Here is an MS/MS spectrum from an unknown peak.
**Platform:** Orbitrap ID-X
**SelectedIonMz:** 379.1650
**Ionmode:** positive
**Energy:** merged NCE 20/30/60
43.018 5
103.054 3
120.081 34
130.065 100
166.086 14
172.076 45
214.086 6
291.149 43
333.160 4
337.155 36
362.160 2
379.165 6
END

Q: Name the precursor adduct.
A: [M+H]+
Q: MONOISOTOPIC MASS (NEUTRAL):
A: 378.1580
Q: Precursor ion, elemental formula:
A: C22H23N2O4+
Q: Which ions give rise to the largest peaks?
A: 337.155 C20H21N2O3+; 291.149 C19H19N2O+; 172.076 C11H10NO+; 130.065 C9H8N+; 120.081 C8H10N+
Q: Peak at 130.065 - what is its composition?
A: C9H8N+
Q: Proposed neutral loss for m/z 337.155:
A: C2H2O
Q: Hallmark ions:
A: 130.065 = indolylmethyl (quinolinium), 120.081 = phenylalanine immonium
Q: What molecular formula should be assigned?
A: C22H22N2O4
Q: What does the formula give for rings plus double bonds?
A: 13
Q: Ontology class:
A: Organic acids and derivatives > Carboxylic acids and derivatives > Amino acids, peptides, and analogues
Q: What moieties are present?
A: carboxylic acid, amide, ketone, benzene ring, indole
Q: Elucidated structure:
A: CC(=O)c1cn(CCC(=O)NC(Cc2ccccc2)C(=O)O)c2ccccc12
Q: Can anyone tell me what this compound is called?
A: EiM08-13451
